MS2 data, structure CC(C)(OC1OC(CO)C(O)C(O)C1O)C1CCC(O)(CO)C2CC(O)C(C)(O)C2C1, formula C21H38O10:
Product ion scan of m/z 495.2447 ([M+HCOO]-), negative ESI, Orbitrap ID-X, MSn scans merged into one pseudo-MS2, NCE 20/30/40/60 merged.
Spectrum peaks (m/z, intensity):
# Large (over 30%)
44.998 [CHO2-] 59.014 [C2H3O2-] 71.014 [C3H3O2-] 161.045 [C6H9O5-] 449.237 [C21H37O10-] 495.243
# Medium (5 to 30%)
89.024 [C3H5O3-] 101.024 [C4H5O3-]
